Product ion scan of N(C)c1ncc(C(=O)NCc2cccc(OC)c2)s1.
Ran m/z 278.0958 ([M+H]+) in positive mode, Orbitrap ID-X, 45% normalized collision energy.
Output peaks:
Ion m/z|intensity|Ion
115.0322|999|C4H7N2S+
74.0056|347|
121.0646|340|C8H9O+
100.0087|153|C3H4N2S+
141.0115|71|C5H5N2OS+
91.0540|48|C7H7+
58.9948|47|
174.0549|35|
